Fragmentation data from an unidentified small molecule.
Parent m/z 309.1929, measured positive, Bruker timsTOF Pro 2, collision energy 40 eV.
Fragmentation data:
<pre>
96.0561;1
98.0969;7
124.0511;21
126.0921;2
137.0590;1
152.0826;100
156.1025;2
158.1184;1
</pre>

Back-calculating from [M+H]+, 309.1929 - 1.0073 yields a neutral mass of 308.1856 Da.
Even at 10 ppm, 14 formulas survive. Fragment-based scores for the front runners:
C15H24N4O3 +2.5 ppm, 100%
C13H29N2O4P -2.8 ppm, 99%
C15H24F4N2 -6.3 ppm, 95%
Result: C15H24N4O3 (+2.5 ppm, RDBE 6). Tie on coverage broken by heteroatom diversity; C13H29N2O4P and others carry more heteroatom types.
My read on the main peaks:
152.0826 C7H10N3O+, loss of C8H15NO2
124.0511 C5H6N3O+, loss of C10H19NO2
98.0969 C6H12N+, loss of C9H13N3O3
Suggested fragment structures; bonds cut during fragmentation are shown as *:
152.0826 *C(=O)Nc1cc(CC)nn1C
124.0511 *C(=O)Nc1cc(*)nn1C
98.0969 *N1CC(C)C(*)(C)C1
Structure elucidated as CCc1cc(NC(=O)N2CC(C)C(C)(C(=O)OC)C2)n(C)n1; its formula is C15H24N4O3.
